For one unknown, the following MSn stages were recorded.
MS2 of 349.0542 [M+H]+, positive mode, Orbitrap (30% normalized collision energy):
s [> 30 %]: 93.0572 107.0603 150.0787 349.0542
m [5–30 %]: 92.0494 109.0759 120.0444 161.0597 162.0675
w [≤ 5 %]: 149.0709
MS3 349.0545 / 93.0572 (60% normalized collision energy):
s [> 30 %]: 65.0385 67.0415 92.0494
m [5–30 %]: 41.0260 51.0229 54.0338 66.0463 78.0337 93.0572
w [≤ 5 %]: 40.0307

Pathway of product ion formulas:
C16H18BrN2O2+, minus C10H11BrNO2 gives C6H7N+
1. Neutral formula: C16H17BrN2O2
2. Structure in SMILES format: Cc1cc(C)c(OCC(=O)NCc2cccnc2)c(Br)c1
3. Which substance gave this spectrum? 2-(2-bromo-4,6-dimethylphenoxy)-N-(pyridin-3-ylmethyl)acetamide
